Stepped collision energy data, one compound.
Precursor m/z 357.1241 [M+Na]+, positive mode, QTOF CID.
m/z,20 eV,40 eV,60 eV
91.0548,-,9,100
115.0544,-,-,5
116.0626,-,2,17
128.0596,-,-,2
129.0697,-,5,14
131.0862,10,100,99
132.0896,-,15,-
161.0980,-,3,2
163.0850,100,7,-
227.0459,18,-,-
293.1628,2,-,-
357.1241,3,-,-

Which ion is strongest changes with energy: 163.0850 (C7H12N2NaO+) at the low end, 91.0548 (C7H7+) at the high end.
Q: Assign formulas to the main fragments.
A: 227.0459 C7H12N2NaO3S+; 163.0850 C7H12N2NaO+; 131.0862 C10H11+; 129.0697 C10H9+; 116.0626 C9H8+; 91.0548 C7H7+
Q: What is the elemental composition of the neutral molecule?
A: C17H22N2O3S
Q: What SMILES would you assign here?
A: CC(C)(C)c1nc(CS(=O)(=O)C2CCCc3ccccc32)no1
